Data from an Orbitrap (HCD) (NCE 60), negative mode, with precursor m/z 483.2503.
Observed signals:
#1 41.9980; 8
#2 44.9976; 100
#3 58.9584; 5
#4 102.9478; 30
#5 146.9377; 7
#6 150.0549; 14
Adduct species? [M+HCOO]-. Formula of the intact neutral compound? C26H34N2O4. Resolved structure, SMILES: COc1ccc(C(=O)NCC2(C)CC(NC(=O)c3ccc(OC)cc3)CC(C)(C)C2)cc1.
